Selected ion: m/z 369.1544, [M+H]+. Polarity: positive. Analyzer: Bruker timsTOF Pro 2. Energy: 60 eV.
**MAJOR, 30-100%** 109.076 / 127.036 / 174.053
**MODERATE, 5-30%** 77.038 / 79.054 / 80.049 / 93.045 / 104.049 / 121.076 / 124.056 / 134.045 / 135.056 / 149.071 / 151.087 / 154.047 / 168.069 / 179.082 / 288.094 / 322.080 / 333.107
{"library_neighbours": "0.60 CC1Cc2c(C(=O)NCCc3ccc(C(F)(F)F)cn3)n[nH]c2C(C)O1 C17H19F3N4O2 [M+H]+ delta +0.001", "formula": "C17H19F3N4O2", "fragments": "322.080 C15H11F3N3O2+; 288.094 C15H12F2N3O+; 179.082 C9H11N2O2+; 174.053 C8H7F3N+; 149.071 C8H9N2O+; 109.076 C6H9N2+; 93.045 C5H5N2+; 77.038 C6H5+", "smiles": "c1c(CN)cc(NC(=O)c2c(CC)c(CC)n[nH]c2=O)cc1C(F)(F)F", "name": "N-[3-(aminomethyl)-5-(trifluoromethyl)phenyl]-5,6-diethyl-3-oxo-2,3-dihydropyridazine-4-carboxamide"}
